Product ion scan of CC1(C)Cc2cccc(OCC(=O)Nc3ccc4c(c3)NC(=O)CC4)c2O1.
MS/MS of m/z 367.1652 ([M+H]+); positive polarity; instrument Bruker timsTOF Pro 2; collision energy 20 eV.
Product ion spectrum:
{"mass_to_charge": [135.044, 163.087, 175.087, 177.091, 203.082, 204.089, 205.091, 349.155, 367.166],
 "y": [173, 999, 382, 772, 60, 46, 60, 66, 768]}
CCS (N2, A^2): 195.2
